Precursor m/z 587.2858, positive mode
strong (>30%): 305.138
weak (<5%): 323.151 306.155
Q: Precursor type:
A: [2M+Na]+
Q: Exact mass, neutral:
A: 282.1481
Q: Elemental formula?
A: C16H18N4O
Q: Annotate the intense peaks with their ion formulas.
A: 305.138 C16H18N4NaO+
Q: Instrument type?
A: Bruker timsTOF Pro 2
Q: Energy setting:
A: stepped 20/40/60 eV
Q: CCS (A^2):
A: 287.5
